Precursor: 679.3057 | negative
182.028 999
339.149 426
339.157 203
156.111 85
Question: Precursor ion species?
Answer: [2M-H]-
Question: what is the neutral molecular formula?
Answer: C15H24N4O3S
Question: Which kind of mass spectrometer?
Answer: Bruker timsTOF Pro 2
Question: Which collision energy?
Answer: 40 eV
Question: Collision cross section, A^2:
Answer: 251.0
